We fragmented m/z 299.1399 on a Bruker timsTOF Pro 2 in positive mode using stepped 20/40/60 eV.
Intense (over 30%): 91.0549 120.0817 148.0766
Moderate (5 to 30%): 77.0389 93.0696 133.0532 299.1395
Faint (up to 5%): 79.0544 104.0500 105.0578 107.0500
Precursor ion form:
[M+H]+
Best-fit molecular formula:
C17H18N2O3
Predicted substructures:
amide; carbamate; benzene ring
Tentative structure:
CC(=O)Nc1ccc(OC(=O)N(C)c2ccc(C)cc2)cc1
